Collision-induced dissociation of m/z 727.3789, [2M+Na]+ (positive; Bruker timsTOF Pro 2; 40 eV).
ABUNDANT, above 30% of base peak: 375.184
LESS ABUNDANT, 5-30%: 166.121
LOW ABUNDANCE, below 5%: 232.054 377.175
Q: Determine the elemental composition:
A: C17H28N4O2S
Q: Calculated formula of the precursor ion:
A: C34H56N8NaO4S2+
Q: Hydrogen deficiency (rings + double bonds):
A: 6
Q: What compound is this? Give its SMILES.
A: C1CCC(N(CCOC)C(=O)Nc2nnc(C3CCCCC3)s2)C1
